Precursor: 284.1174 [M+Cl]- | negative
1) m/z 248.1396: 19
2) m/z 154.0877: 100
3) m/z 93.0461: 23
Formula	C13H19N3O2
Precursor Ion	C13H19ClN3O2-
Fragments	248.1396 C13H18N3O2-, 154.0877 C8H12NO2-, 93.0461 C5H5N2-
Neutral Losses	ClH (hydrogen chloride) to 248.1396
Groups	alcohol, urea, pyridine
Smiles	C(NC(=O)Nc1ccncc1)C1(O)CCCCC1
Instrument	Bruker timsTOF Pro 2
Collision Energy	20 eV
Ccs	167.1
